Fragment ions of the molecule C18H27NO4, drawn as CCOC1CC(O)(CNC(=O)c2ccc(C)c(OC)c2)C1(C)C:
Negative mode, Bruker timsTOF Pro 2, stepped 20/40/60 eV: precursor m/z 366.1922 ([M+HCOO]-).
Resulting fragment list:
{"msms": {"274.145": 100.0, "320.187": 87.0, "205.074": 23.0, "204.067": 8.9, "164.072": 2.1}}
